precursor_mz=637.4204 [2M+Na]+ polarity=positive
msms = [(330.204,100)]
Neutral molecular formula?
C18H29NO3
Instrument:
Bruker timsTOF Pro 2
Collision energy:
40 eV
Collision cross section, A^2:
251.9
